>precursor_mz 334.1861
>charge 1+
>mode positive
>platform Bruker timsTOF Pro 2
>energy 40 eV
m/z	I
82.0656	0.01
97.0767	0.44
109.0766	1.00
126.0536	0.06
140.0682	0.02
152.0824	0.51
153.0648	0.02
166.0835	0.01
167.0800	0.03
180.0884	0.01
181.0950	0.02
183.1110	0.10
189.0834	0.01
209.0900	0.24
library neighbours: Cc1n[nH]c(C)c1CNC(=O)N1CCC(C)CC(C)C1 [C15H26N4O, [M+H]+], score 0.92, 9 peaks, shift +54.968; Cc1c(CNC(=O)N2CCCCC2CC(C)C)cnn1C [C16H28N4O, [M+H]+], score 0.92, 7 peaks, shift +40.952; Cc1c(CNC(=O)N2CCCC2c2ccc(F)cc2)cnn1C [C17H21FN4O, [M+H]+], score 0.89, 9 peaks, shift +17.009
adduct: [M+H]+
candidate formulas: C14H22F3N5O (+3.5 ppm), C16H28FNO3S (+4.3 ppm), C8H25ClFN9O2 (-4.7 ppm), C13H26F3NO5 (+7.6 ppm); 23 CHNOPSFCl formulas within 10 ppm
formula: C14H22F3N5O
fragments: 152.0824 C7H10N3O+, 109.0766 C6H9N2+, 97.0767 C5H9N2+
smiles: Cc1n[nH]c(C)c1CNC(=O)N1CCN(CC(F)(F)F)C(C)C1
name: N-[(3,5-dimethyl-1H-pyrazol-4-yl)methyl]-3-methyl-4-(2,2,2-trifluoroethyl)piperazine-1-carboxamide
